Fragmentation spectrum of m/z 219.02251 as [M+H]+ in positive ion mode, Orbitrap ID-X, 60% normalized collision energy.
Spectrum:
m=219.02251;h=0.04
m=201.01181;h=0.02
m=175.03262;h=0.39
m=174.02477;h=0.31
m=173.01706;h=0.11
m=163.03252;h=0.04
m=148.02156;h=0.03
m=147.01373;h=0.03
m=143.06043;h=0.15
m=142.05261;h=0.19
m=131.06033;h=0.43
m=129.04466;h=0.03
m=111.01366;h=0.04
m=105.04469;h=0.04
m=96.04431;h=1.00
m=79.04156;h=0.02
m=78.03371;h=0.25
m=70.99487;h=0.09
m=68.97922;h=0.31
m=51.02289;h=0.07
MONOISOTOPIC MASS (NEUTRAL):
218.0150
Determine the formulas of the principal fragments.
175.03262 C9H7N2S+, 174.02477 C9H6N2S+, 173.01706 C9H5N2S+
From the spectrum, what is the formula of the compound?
C10H6N2O2S
Best-matching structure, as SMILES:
O=C(O)c1cc2c(nc3ccccn32)s1
